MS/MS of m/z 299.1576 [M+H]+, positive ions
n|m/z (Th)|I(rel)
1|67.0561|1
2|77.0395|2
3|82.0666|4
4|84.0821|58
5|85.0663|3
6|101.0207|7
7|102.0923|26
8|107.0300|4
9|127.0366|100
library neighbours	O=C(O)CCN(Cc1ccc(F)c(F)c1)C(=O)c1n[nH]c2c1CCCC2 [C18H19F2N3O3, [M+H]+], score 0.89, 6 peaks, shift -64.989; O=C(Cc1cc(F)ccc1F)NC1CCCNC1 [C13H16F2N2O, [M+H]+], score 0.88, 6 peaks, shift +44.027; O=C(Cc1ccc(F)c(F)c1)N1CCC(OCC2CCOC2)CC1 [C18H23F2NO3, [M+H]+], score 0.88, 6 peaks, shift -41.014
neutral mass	298.1493
formula	C15H20F2N2O2
smiles	CC(CNC(=O)N1CCCC1CO)c1ccc(F)c(F)c1
instrument	Bruker timsTOF Pro 2
collision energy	60 eV
ccs	164.8
